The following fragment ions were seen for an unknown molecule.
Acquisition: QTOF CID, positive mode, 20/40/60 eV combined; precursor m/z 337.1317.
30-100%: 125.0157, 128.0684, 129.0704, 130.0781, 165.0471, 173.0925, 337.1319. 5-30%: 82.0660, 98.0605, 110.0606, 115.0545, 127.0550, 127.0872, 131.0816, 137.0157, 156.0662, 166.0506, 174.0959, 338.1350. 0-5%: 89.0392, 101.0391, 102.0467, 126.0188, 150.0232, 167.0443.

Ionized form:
[M+H]+
Give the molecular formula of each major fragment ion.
173.0925 C7H13N2O3+; 165.0471 C10H10Cl+; 130.0781 C10H10+; 129.0704 C10H9+; 125.0157 C7H6Cl+
What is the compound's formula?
C17H21ClN2O3
Sum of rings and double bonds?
8
Write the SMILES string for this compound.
O=C(NC1(c2ccccc2Cl)CCC1)C1CCC(C(=O)O)NC1
